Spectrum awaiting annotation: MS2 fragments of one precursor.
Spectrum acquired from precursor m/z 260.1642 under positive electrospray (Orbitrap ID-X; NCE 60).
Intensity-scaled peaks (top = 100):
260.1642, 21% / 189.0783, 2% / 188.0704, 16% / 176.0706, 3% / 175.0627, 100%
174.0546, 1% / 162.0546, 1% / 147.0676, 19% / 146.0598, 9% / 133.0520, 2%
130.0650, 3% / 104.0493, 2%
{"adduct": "[M+H]+", "fragments": "188.0704 C11H10NO2+, 175.0627 C10H9NO2+, 147.0676 C9H9NO+, 146.0598 C9H8NO+", "formula": "C16H21NO2", "rdbe": "7", "smiles": "CCCCCCCc1[nH]c2ccccc2c(=O)c1O", "name": "2-HEPTYL-3-HYDROXY-4-QUINOLONE", "main_genus": "Pseudomonas"}
